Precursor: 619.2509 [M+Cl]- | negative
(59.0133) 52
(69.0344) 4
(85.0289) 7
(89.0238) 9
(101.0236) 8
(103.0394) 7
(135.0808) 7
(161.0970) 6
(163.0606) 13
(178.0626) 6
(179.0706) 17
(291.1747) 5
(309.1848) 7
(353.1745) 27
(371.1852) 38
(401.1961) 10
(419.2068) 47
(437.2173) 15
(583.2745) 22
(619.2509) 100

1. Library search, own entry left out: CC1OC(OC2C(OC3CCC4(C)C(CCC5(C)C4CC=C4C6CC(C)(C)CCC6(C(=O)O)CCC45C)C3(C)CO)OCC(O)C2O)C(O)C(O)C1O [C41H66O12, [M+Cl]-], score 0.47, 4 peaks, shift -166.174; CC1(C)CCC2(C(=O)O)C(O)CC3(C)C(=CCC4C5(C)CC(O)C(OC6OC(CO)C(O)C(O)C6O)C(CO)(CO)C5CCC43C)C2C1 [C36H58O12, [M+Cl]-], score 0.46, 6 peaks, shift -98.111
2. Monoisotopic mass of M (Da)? 584.2833
3. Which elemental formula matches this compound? C29H44O12
4. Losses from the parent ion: ClH (hydrogen chloride) to 583.2745
5. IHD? 8
6. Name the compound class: Steroids and steroid derivatives / Steroid lactones
7. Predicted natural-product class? Terpenoids; Steroids
8. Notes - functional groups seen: lactone; alcohol; glycoside; steroid-type tetracycle
9. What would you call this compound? ouabain
10. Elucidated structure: CC1OC(OC2CC(O)C3(CO)C4C(O)CC5(C)C(C6=CC(=O)OC6)CCC5(O)C4CCC3(O)C2)C(O)C(O)C1O
11. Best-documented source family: Apocynaceae
12. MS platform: Orbitrap ID-X, MSn scans merged into one pseudo-MS2
13. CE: merged NCE 20/30/40/60
